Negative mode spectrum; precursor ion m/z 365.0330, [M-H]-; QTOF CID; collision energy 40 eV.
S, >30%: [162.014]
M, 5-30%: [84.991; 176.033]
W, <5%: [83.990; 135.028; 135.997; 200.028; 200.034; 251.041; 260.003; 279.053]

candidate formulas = C15H9F3N4O2S (+1.2 ppm), C21H7FN4S (+7.5 ppm), C10H20FO7PS2 (+8.4 ppm); 172 CHNOPSFCl formulas within 10 ppm
formula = C15H9F3N4O2S
fragments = 176.033 C7H5F3NO-, 162.014 C7H4N3S-, 84.991 CF3O-
smiles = O=C(Nc1cccc(OC(F)(F)F)c1)c1csc(-c2ncccn2)n1
